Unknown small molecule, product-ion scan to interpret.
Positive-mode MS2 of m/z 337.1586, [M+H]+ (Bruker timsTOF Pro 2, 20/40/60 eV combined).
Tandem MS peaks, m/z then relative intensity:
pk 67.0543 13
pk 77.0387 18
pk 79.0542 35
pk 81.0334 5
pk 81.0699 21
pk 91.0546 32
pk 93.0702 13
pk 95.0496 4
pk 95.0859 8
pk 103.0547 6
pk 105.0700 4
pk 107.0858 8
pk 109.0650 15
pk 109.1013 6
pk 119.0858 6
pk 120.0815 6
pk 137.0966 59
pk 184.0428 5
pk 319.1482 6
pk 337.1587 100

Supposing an [M+H]+ ion, M works out to 337.1586 - 1.0073 = 336.1513 Da.
There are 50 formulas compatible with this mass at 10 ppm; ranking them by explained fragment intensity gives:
C17H24N2O3S +1.7 ppm, 98%
C11H25N6O2PS +4.7 ppm, 98%
C17H21F5O +0.2 ppm, 96%
C25H20O -0.3 ppm, 96%
C15H18F2N6O +0.9 ppm, 96%
Although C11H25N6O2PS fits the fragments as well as C17H24N2O3S does, the formula is C17H24N2O3S (+1.7 ppm, RDBE 7).
Fragment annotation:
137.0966 C9H13O+, loss of C8H12N2O2S
109.0650 C7H9O+, loss of C10H16N2O2S
93.0702 C7H9+, loss of C10H16N2O3S
91.0546 C7H7+, loss of C10H18N2O3S; benzyl/tropylium
81.0699 C6H9+, loss of C11H16N2O3S
79.0542 C6H7+, loss of C11H18N2O3S
77.0387 C6H5+, loss of C11H20N2O3S; phenyl
Parts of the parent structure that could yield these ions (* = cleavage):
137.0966 *C1C2CCOC2C12CCC2
91.0546 *Cc1ccc(*)cc1
79.0542 *c1ccc(*)cc1
77.0387 *c1ccc(*)cc1
Note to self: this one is NS(=O)(=O)c1ccc(CCNC2C3CCOC3C23CCC3)cc1, C17H24N2O3S.
Can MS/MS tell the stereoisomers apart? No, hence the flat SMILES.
